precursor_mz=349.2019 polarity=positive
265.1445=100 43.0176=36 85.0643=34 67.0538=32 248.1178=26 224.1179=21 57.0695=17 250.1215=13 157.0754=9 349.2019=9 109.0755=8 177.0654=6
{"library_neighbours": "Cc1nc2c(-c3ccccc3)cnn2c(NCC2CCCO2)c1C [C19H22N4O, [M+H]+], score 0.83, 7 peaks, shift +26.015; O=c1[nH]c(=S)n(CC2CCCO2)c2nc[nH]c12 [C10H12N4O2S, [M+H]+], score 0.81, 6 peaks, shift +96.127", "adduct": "[M+H]+", "candidate_formulas": "C11H22F2N10O (0.0 ppm), C13H28N6O3S (+0.8 ppm), C21H24N4O (-1.1 ppm), C18H25FN4O2 (-4.4 ppm); 16 CHNOPSFCl formulas within 5 ppm", "formula": "C21H24N4O", "fragments": "265.1445 C16H17N4+, 248.1178 C16H14N3+, 224.1179 C14H14N3+, 157.0754 C10H9N2+, 85.0643 C5H9O+, 67.0538 C5H7+, 57.0695 C4H9+, 43.0176 C2H3O+", "smiles": "Cc1nn2c(NCC3CCCO3)c3c(nc2c1-c1ccccc1)CCC3", "instrument": "Orbitrap ID-X", "collision_energy": "60% (normalized)"}
